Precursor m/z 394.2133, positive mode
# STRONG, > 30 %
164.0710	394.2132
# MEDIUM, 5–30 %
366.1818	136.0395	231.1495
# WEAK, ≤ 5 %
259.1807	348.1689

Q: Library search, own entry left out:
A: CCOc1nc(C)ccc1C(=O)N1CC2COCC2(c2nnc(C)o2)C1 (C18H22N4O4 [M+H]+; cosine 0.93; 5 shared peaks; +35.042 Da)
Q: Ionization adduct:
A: [M+H]+
Q: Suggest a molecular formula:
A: C23H27N3O3
Q: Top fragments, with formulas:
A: 366.1818 C21H24N3O3+; 164.0710 C9H10NO2+; 136.0395 C7H6NO2+
Q: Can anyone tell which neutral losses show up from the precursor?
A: C2H4 (ethylene) to 366.1818
Q: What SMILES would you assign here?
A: CCOc1nc(C)ccc1C(=O)N1CCC(c2c[nH]c3ccc(OC)cc23)CC1
Q: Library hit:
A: 3-[1-(2-ethoxy-6-methylpyridine-3-carbonyl)piperidin-4-yl]-5-methoxy-1H-indole
Q: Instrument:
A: Bruker timsTOF Pro 2
Q: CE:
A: 20 eV
Q: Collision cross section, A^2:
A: 202.8
